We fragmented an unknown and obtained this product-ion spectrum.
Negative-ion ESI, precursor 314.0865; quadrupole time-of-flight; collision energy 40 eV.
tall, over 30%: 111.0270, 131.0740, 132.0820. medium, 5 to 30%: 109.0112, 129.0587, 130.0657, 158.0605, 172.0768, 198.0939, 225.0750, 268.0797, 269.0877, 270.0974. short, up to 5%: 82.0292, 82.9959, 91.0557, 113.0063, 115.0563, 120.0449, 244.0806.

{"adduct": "[M-H]-", "neutral_losses": "CO2 (carbon dioxide) to 270.0974; CH2O2 (formic acid (or H2O + CO)) to 268.0797", "formula": "C17H17NO3S", "name": "rac-(1R,2R)-2-{4-[3-(thiophen-2-yl)propanamido]phenyl}cyclopropane-1-carboxylic acid", "smiles": "O=C(CCc1cccs1)Nc1ccc(C2CC2C(=O)O)cc1"}
